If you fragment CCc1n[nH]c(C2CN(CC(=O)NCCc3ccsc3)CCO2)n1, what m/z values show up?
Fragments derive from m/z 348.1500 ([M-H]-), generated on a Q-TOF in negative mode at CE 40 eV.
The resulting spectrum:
96.057; 36 [C4H6N3-] | 107.050; 5 | 109.064; 22 | 110.072; 58 [C5H8N3-] | 122.073; 100 | 124.051; 8 [C5H6N3O-] | 135.080; 17 | 136.089; 6
137.081; 11 [C6H9N4-] | 137.085; 22 | 138.068; 54 | 150.096; 3 | 151.098; 3 [C7H11N4-] | 165.114; 50 [C8H13N4-] | 168.047; 8 [C8H10NOS-] | 177.078; 3 [C8H9N4O-]
177.115; 9 | 238.131; 11 | 247.102; 26 | 348.150; 8
